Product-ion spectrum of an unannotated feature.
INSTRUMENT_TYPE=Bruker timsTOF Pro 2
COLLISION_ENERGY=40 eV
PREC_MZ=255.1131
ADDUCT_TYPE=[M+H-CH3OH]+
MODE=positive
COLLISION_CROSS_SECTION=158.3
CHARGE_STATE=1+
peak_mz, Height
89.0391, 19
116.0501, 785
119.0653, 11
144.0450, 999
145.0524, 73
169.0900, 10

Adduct [M+H-CH3OH]+ -> M = 255.1131 + 31.0189 = 286.1320 Da
Neutral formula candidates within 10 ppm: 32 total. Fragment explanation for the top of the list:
C16H18N2O3 +1.0 ppm, 99%
C9H18N8OS -1.4 ppm, 99%
C11H19ClN6O +4.0 ppm, 99%
Equal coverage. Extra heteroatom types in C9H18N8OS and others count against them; C16H18N2O3 stands (+1.0 ppm, RDBE 9).
The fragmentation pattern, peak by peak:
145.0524 C9H7NO+, loss of C6H8NO
144.0450 C9H6NO+, loss of C6H9NO
116.0501 C8H6N+, loss of C7H9NO2
Fragment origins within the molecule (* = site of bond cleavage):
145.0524 *C(=O)c1cccc2cc[nH]c12
144.0450 *C(=O)c1cccc2cc[nH]c12
116.0501 *c1cccc2cc[nH]c12
These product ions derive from COC(=O)C1(NC(=O)c2cccc3cc[nH]c23)CCCC1, molecular formula C16H18N2O3.
